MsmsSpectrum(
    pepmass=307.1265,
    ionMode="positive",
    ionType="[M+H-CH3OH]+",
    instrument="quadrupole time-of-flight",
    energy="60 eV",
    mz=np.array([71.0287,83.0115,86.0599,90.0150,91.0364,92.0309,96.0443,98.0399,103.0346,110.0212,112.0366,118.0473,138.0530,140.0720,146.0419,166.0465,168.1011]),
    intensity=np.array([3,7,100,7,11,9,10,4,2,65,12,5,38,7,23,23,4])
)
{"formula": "C14H21F3N2O4", "precursor_ion": "C13H18F3N2O3+", "groups": "amide; lactam; methoxy; morpholine; trifluoromethyl", "smiles": "COCCC1COCCN1C(=O)C1CC(=O)N(CC(F)(F)F)C1"}
